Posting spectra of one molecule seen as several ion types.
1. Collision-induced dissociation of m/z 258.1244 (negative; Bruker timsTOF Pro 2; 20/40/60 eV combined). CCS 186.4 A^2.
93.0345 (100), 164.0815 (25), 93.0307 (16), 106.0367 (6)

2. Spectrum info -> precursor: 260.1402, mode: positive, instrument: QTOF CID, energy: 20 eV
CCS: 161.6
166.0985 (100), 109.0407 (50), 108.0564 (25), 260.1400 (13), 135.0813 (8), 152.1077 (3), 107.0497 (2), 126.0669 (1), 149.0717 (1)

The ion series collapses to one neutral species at 259.1317 from 258.1244 as [M-H]-; 259.1329 from 260.1402 as [M+H]+.
{"formula": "C14H17N3O2", "fragments": "from the [M+H]+ precursor, 166.0985 C8H12N3O+, 135.0813 C9H11O+, 109.0407 C5H5N2O+, 108.0564 C5H6N3+", "smiles": "Cc1cc(C(=O)NC(C)COc2ccccc2)[nH]n1"}
